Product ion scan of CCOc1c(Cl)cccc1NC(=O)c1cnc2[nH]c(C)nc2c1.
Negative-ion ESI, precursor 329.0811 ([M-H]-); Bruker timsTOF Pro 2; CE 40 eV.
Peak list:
Peak m/z | 131.0486 | 132.0559 | 140.9987 | 159.0435 | 167.9859 | 256.0282 | 283.0394 | 299.0350
I | 49 | 30 | 53 | 6 | 12 | 11 | 11 | 100
ann | - | C7H6N3- | - | - | C7H3ClNO2- | C13H7ClN3O- | C14H8ClN4O- | C14H8ClN4O2-
